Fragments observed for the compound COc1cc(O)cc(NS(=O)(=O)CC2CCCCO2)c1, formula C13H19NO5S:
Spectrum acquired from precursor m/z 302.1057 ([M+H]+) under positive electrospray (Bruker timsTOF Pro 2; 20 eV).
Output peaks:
81.071 → 0.118
99.081 → 0.033
110.061 → 0.036
120.996 → 0.029
139.063 → 1.000
152.070 → 0.078
154.050 → 0.040
163.042 → 0.080
186.022 → 0.065
202.017 → 0.058
238.145 → 0.146
302.107 → 0.184
CCS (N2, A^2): 169.0
